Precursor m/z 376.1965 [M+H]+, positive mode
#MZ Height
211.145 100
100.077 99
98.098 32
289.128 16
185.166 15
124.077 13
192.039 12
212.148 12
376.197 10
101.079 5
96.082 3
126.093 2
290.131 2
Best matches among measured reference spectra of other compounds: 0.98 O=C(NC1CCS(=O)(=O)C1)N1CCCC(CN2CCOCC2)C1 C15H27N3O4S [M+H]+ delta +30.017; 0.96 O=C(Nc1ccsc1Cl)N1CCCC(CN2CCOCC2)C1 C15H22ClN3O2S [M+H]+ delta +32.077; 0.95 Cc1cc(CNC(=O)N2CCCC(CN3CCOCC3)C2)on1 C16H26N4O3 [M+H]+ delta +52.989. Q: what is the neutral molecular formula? C16H24F3N5O2. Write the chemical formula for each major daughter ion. 211.145 C11H19N2O2+, 100.077 C5H10NO+, 98.098 C6H12N+. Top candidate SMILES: O=C(Nc1cnn(CC(F)(F)F)c1)N1CCCC(CN2CCOCC2)C1. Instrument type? Bruker timsTOF Pro 2. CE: 40 eV. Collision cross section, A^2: 182.4.
